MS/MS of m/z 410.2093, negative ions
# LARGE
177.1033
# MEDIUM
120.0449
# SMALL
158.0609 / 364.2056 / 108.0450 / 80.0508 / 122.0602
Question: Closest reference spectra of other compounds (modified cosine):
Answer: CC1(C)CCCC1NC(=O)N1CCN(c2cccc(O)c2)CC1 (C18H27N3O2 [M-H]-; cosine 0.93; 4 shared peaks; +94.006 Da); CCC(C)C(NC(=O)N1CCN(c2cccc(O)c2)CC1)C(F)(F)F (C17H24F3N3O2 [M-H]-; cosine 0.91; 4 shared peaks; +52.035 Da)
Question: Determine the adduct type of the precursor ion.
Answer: [M+HCOO]-
Question: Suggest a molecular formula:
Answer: C22H27N3O2
Question: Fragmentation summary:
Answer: 177.1033 C10H13N2O-; 158.0609 C10H8NO-; 120.0449 C7H6NO-
Question: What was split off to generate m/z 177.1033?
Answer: C13H15NO3
Question: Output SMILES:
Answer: O=C(NC(c1ccccc1)C1CCC1)N1CCN(c2cccc(O)c2)CC1
Question: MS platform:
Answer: Bruker timsTOF Pro 2
Question: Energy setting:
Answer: 40 eV
Question: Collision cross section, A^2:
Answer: 196.8
